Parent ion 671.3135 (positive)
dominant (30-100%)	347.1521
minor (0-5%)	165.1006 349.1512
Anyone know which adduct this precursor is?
[2M+Na]+
Which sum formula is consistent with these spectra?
C15H24N4O2S
Propose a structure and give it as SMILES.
CCc1nc(CCNC(=O)N2CCCC(CC(N)=O)C2)cs1
Instrument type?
Bruker timsTOF Pro 2
CE:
20/40/60 eV combined
Collision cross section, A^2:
255.1
